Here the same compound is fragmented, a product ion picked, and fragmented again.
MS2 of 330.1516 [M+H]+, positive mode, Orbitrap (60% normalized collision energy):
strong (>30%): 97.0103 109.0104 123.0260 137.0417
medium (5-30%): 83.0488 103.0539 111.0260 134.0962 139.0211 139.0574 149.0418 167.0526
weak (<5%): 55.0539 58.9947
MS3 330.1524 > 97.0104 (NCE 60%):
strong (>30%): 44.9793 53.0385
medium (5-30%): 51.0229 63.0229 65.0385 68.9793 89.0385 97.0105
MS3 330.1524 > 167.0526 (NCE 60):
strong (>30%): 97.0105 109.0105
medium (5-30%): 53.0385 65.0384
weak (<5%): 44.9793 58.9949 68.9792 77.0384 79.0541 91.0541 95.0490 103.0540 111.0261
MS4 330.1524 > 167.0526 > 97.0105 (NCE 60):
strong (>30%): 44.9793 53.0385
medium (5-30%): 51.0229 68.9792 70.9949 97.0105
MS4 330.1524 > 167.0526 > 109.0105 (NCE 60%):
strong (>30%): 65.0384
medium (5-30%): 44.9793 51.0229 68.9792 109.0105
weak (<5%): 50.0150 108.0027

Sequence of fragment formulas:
C19H24NO2S+ -(C14H19NO2)-> C5H5S+
C19H24NO2S+ -(C10H13NO)-> C9H11OS+ -(C4H6O)-> C5H5S+
C19H24NO2S+ -(C10H13NO)-> C9H11OS+ -(C3H6O)-> C6H5S+
Formula: C19H23NO2S
Smiles: Cc1cc(C)c(NC(=O)C2(c3cccs3)CCOCC2)c(C)c1
